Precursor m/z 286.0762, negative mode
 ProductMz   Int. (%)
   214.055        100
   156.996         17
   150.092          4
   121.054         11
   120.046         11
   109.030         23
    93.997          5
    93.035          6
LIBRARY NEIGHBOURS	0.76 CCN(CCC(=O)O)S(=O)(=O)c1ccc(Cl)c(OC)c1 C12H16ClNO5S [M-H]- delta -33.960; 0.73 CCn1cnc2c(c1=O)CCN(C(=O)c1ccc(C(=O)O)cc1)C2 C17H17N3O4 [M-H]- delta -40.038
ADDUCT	[M-H]-
CANDIDATE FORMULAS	C12H17NO5S (+2.6 ppm), C10H19F2NO2S2 (+3.3 ppm), C8H16F2N3O4P (-4.1 ppm), C10H20ClFNO3P (-6.5 ppm); 33 CHNOPSFCl formulas within 10 ppm
FORMULA	C12H17NO5S
GROUPS	carboxylic acid; sulfonamide; benzene ring
SMILES	CCOc1cccc(S(=O)(=O)N(C)CCC(=O)O)c1
INSTRUMENT	Bruker timsTOF Pro 2
COLLISION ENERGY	20/40/60 eV combined
CCS	161.6
